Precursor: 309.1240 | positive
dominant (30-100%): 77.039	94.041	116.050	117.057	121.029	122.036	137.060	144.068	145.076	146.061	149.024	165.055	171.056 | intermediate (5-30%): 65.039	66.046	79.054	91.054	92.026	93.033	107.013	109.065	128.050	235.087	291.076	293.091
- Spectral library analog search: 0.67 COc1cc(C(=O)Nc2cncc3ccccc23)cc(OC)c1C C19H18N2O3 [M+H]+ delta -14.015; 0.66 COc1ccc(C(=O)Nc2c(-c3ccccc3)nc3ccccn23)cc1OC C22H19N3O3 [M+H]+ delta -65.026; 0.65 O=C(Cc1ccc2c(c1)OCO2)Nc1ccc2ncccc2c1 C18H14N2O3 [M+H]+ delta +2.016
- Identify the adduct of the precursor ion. [M+H]+
- Molecular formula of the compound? C18H16N2O3
- Parent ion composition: C18H17N2O3+
- Structure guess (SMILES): COc1ccc(C(=O)Nc2cnc3ccccc3c2)cc1OC
- What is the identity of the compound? 3,4-dimethoxy-N-(quinolin-3-yl)benzamide
- Which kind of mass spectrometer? Bruker timsTOF Pro 2
- CE: 60 eV
- Collision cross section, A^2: 178.4
